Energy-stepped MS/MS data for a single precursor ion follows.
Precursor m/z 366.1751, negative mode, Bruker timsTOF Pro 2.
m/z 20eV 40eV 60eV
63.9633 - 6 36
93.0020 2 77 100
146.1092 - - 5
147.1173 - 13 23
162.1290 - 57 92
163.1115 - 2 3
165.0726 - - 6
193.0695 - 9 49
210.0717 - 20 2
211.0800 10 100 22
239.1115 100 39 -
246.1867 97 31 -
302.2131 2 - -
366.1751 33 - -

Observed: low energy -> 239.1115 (C13H19O2S-) base peak; high energy -> 93.0020 (C2H5O2S-) base peak.
- Adduct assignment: [M-H]-
- Which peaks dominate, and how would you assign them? 239.1115 C13H19O2S-; 211.0800 C11H15O2S-; 210.0717 C11H14O2S-; 193.0695 C11H13OS-; 147.1173 C11H15-; 93.0020 C2H5O2S-; 63.9633 O2S-
- So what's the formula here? C19H29NO4S
- Translate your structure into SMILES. Cc1ccc(C(C)(C)C)cc1S(=O)(=O)C(C)C(=O)NCC1CCCO1
